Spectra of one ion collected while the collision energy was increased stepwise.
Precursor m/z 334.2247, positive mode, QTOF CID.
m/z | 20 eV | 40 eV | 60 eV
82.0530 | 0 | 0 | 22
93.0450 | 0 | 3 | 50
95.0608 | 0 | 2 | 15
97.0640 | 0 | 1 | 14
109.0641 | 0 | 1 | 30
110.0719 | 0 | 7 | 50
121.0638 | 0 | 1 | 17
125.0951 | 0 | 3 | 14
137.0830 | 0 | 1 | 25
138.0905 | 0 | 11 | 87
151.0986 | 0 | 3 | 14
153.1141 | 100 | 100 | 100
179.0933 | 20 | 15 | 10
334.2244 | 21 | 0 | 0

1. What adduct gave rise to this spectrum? [M+H]+
2. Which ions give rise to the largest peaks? 179.0933 C8H11N4O+, 153.1141 C7H13N4+, 151.0986 C7H11N4+, 138.0905 C8H12NO+, 137.0830 C6H9N4+, 125.0951 C8H13O+, 121.0638 C8H9O+, 110.0719 C5H8N3+
3. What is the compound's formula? C17H27N5O2
4. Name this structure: 1-[cyclopropyl(oxan-2-yl)methyl]-3-[3-(dimethylamino)-6-methylpyridazin-4-yl]urea
5. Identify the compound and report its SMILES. Cc1cc(NC(=O)NC(C2CC2)C2CCCCO2)c(N(C)C)nn1
